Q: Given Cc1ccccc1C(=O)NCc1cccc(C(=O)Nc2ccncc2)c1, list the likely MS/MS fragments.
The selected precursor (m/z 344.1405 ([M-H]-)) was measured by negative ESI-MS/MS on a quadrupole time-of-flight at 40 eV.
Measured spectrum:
> '91.0555','0.13'
> '93.0461','0.12'
> '104.0508','0.06'
> '119.0250','0.40'
> '132.0457','0.06'
> '134.0613','0.89'
> '197.0730','0.44'
> '210.0788','0.07'
> '224.0835','0.44'
> '224.1084','0.08'
> '252.0784','0.56'
> '344.1419','1.00'
